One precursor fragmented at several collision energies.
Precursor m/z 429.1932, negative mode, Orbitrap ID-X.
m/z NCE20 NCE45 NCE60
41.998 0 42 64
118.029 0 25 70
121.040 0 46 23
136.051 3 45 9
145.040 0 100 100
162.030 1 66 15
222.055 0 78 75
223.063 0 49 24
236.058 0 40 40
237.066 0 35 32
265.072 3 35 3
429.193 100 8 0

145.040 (C8H5N2O-) becomes the base peak at high energy, while 429.193 (C25H25N4O3-) holds that role at low energy.
1. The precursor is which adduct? [M-H]-
2. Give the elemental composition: C25H26N4O3
3. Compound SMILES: CCCCCOc1ccc(C2Nc3ccccc3C(=O)N2NC(=O)c2ccncc2)cc1
